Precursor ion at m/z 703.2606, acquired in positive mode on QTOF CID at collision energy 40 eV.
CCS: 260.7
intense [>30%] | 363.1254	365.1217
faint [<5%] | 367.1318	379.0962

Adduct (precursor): [2M+Na]+
What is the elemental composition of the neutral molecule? C17H22ClFN2O2
